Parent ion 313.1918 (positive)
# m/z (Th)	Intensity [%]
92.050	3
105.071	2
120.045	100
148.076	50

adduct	[M+H]+
candidate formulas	C19H24N2O2 (+2.4 ppm), C9H25FN8OS (-3.5 ppm), C9H22F2N8O2 (+3.7 ppm), C14H22F2N6 (-9.2 ppm), C12H29N2O5P (+10.0 ppm); 26 CHNOPSFCl formulas within 10 ppm
formula	C19H24N2O2
smiles	Cc1cccc(CC(CO)NC(=O)c2cc[nH]c2C2CCC2)c1
instrument	Bruker timsTOF Pro 2
collision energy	40 eV
ccs	177.3
